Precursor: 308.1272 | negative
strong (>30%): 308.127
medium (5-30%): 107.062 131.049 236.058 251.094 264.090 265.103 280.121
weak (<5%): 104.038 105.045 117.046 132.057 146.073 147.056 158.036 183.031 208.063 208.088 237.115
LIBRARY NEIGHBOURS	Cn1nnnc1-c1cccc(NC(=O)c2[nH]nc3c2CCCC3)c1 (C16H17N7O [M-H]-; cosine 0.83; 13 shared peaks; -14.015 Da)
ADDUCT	[M-H]-
FORMULA	C15H15N7O
PRECURSOR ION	C15H14N7O-
FRAGMENTS	107.062 C6H7N2-; 105.045 C6H5N2-
GROUPS	amide; benzene ring; pyrazole
SMILES	Cn1nnnc1-c1cccc(NC(=O)c2n[nH]c3c2CCC3)c1
INSTRUMENT	Bruker timsTOF Pro 2
COLLISION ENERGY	stepped 20/40/60 eV
CCS	176.2
